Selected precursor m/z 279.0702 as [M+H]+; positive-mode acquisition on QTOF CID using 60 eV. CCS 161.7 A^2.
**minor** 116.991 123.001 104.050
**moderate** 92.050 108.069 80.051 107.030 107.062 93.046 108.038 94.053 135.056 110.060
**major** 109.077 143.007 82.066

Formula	C14H12ClFN2O
Smiles	Cc1ncccc1NC(=O)Cc1cccc(Cl)c1F
